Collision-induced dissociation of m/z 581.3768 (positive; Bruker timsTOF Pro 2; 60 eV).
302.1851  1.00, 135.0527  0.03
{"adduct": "[2M+Na]+", "formula": "C15H25N3O2", "smiles": "o1nc(C)cc1CNC(=O)NCC1CCCCCCC1"}
